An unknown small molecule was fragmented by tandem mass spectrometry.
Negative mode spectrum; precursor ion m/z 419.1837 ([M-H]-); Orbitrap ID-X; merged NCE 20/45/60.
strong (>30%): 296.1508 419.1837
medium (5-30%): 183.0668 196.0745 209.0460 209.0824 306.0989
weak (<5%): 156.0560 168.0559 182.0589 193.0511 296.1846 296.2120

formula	C22H24N6O3
smiles	Nc1c(C(=O)NCc2ccco2)c2nc3ccccc3nc2n1CCN1CCOCC1
